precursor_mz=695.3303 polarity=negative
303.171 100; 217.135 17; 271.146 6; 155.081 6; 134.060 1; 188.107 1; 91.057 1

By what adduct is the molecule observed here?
[2M-H]-
So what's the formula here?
C18H24N2O5
Identify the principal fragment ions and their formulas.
303.171 C17H23N2O3-, 271.146 C16H19N2O2-, 217.135 C13H17N2O-, 155.081 C7H11N2O2-
Assigned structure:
COC(C)(C(=O)O)C(=O)N1CCC(NC(=O)c2cccc(C)c2)CC1
Which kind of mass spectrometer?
Bruker timsTOF Pro 2
Collision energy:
60 eV
Collision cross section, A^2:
261.9
